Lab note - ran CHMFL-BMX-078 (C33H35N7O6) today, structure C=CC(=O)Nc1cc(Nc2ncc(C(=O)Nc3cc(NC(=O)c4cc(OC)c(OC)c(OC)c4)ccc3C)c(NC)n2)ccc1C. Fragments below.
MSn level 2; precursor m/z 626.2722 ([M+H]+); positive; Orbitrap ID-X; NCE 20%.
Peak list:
strong (>30%): 310.1302 [C16H16N5O2+]
medium (5-30%): 195.0653 [C10H11O4+] 626.2718 [C33H36N7O6+]
weak (<5%): 284.1511 [C15H18N5O+]
